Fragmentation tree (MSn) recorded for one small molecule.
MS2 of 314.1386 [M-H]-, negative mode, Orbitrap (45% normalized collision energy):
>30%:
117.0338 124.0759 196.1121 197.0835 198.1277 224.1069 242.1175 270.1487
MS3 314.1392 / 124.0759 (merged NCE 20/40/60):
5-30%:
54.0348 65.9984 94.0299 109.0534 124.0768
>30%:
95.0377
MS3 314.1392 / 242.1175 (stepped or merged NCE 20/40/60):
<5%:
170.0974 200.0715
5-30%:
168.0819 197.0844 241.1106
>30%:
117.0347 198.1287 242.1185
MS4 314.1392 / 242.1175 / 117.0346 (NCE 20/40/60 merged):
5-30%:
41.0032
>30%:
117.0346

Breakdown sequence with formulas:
C18H20NO4-, minus C3H4O2 gives C15H16NO2-
What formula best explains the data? C18H21NO4. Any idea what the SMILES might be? CCCn1c(C)c(C(=O)OCC)c(O)c(-c2ccccc2)c1=O. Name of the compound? ethyl 4-hydroxy-2-methyl-6-oxo-5-phenyl-1-propyl-1,6-dihydro-3-pyridinecarboxylate.
